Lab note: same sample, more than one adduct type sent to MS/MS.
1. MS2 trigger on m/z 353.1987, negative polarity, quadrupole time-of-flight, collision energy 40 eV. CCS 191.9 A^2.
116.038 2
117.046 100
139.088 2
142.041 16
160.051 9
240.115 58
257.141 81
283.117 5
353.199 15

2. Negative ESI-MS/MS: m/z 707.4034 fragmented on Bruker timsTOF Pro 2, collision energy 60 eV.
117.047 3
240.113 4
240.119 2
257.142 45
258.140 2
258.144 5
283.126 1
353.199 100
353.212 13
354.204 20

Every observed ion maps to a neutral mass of 354.2060 from 353.1987 as [M-H]-; 354.2053 from 707.4034 as [2M-H]-.
FORMULA	C20H26N4O2
FRAGMENTS	from the [2M-H]- precursor, 353.199 C20H25N4O2-, 257.142 C14H17N4O-, 240.113 C14H14N3O-
NAME	rac-N-[(1R,2R)-2-[2-(1-methylcyclopropyl)acetamido]cyclohexyl]-1H-pyrrolo[3,2-b]pyridine-6-carboxamide
SMILES	CC1(CC(=O)NC2CCCCC2NC(=O)c2cnc3cc[nH]c3c2)CC1
